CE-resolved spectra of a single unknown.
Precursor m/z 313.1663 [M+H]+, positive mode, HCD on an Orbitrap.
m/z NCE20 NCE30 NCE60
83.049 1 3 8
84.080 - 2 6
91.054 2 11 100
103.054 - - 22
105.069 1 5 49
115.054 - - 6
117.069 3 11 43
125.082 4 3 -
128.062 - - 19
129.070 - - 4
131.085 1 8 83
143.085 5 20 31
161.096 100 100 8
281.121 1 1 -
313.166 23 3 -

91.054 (C7H7+) becomes the base peak at high energy, while 161.096 (C11H13O+) holds that role at low energy.
Question: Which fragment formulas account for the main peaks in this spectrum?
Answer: 161.096 C11H13O+; 143.085 C11H11+; 131.085 C10H11+; 128.062 C10H8+; 117.069 C9H9+; 105.069 C8H9+; 103.054 C8H7+; 91.054 C7H7+
Question: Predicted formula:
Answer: C17H20N4O2
Question: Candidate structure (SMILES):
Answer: O=C(N1CC(n2nccn2)C1)C1(c2ccccc2)CCOCC1
